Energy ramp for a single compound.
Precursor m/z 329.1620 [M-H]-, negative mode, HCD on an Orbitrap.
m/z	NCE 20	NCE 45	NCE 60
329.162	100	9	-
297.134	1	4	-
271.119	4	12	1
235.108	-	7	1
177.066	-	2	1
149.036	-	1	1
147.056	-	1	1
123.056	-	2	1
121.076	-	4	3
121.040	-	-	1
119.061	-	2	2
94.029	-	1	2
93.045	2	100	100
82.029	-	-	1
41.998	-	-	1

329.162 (C17H21N4O3-) dominates at low energy and 93.045 (C5H5N2-) at high energy.
FRAGMENTS	271.119 C14H15N4O2-; 93.045 C5H5N2-
FORMULA	C17H22N4O3
SMILES	COCCOc1cc(CNC(=O)C2CCc3nc[nH]c3C2)ccn1
